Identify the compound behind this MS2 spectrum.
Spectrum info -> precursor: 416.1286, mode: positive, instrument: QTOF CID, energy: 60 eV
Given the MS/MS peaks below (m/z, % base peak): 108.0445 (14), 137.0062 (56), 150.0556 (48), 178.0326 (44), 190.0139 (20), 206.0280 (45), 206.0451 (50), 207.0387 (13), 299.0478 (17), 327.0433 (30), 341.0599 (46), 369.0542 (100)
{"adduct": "[M+H]+", "neutral_mass": "415.1202", "precursor_ion": "C20H22N3O5S+", "fragments": "369.0542 C18H13N2O5S+, 206.0451 C10H8NO4+, 150.0556 C8H8NO2+", "formula": "C20H21N3O5S", "rdbe": "12", "groups": "amide; methoxy; benzene ring; furan; thiazole", "smiles": "o1c(C)ccc1-c1nc(C)c(C(=O)Nc2cc(OC)c(OC)cc2C(=O)NC)s1"}
